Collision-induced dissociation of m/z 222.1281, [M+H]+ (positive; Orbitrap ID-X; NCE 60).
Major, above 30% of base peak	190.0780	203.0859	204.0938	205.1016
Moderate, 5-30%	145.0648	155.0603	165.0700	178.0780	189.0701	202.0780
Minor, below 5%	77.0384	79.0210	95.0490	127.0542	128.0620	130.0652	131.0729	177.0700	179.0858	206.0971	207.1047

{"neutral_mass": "221.1204", "precursor_ion": "C16H16N+", "fragments": "205.1016 C16H13+, 204.0938 C16H12+, 190.0780 C15H10+", "neutral_losses": "H3N (ammonia) to 205.1016", "formula": "C16H15N", "rdbe": "10", "class": "Benzenoids / Dibenzocycloheptenes", "groups": "secondary amine; benzene ring", "smiles": "CC12NC(Cc3ccccc31)c1ccccc12"}
